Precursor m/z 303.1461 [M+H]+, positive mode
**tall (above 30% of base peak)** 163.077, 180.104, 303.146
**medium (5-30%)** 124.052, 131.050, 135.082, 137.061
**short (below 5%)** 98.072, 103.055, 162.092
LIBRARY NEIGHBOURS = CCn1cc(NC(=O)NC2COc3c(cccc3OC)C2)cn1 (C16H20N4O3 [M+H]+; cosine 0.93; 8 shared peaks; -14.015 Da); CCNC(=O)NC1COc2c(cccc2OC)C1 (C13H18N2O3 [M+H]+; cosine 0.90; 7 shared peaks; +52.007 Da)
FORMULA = C15H18N4O3
PRECURSOR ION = C15H19N4O3+
FRAGMENTS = 180.104 C10H14NO2+, 163.077 C10H11O2+, 137.061 C8H9O2+
SMILES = COc1cccc2c1OCC(NC(=O)Nc1cnn(C)c1)C2
INSTRUMENT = Bruker timsTOF Pro 2
COLLISION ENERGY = 20 eV
CCS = 174.5
